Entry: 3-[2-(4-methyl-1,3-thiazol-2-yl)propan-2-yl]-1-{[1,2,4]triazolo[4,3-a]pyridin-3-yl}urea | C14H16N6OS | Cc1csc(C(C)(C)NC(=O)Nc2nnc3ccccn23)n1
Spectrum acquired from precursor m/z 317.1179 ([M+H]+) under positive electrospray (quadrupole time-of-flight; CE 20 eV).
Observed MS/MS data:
140.0534   82 [C7H10NS+], 157.0800   23 [C7H13N2S+], 161.0463   100 [C7H5N4O+], 178.0725   13 [C7H8N5O+]
CCS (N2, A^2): 175.6
